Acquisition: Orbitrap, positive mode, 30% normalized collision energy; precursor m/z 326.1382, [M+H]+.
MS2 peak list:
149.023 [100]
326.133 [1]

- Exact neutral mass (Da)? 325.1314
- Formula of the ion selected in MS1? C19H20NO4+
- Label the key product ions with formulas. 149.023 C8H5O3+
- m/z 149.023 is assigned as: C8H5O3+
- Determine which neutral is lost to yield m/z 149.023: C11H15NO
- Neutral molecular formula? C19H19NO4
- Double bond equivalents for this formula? 11
- Does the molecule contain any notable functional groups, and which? amide; alcohol; benzene ring
- Best-matching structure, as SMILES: O=C(NCC(O)(c1ccccc1)C1CC1)c1ccc2c(c1)OCO2
